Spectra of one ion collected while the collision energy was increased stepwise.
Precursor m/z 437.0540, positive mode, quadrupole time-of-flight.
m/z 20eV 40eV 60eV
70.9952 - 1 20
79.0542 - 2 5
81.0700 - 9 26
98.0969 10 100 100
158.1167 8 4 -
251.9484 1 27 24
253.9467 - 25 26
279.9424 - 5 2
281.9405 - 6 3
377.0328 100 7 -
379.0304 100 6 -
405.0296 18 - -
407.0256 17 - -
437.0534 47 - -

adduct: [M+H]+
fragments: 405.0296 C18H18BrN2O2S+; 377.0328 C17H18BrN2OS+; 251.9484 C10H7BrNS+; 98.0969 C6H12N+; 81.0700 C6H9+
formula: C19H21BrN2O3S
name: methyl 1-{2-[2-(3-bromophenyl)-1,3-thiazol-4-yl]acetamido}cyclohexane-1-carboxylate
smiles: c1cc(Br)cc(-c2nc(CC(=O)NC3(C(=O)OC)CCCCC3)cs2)c1
